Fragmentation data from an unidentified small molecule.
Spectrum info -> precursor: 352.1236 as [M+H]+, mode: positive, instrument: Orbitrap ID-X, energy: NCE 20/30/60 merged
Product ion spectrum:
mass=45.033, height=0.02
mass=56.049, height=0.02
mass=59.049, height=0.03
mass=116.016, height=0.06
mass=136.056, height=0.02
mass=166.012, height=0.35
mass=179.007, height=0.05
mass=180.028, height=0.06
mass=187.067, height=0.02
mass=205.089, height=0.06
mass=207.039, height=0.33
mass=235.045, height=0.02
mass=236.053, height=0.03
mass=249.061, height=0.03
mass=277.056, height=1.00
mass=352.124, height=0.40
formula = C15H18FN5O2S
smiles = COCCNC(=O)CSc1nnc2n1CCN2c1ccc(F)cc1
